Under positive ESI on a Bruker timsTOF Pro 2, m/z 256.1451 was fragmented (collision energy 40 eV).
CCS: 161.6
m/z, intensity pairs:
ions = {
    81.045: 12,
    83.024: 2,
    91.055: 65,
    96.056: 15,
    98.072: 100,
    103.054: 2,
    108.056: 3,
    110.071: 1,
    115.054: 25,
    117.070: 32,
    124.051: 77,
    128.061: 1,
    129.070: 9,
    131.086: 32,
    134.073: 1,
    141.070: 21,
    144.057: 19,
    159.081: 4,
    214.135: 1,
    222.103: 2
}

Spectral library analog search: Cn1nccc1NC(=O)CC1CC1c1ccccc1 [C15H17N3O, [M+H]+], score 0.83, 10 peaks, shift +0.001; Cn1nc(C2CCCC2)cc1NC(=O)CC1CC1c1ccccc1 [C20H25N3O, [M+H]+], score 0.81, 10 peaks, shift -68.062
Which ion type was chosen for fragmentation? [M+H]+
What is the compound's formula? C15H17N3O
Which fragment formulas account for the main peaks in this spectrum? 131.086 C10H11+; 124.051 C5H6N3O+; 117.070 C9H9+; 98.072 C4H8N3+; 91.055 C7H7+
Q: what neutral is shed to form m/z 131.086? C5H7N3O
Is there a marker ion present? 91.055 = benzyl/tropylium
Can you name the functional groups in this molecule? amide; benzene ring; pyrazole
Structure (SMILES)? Cc1cc(NC(=O)CC2CC2c2ccccc2)[nH]n1
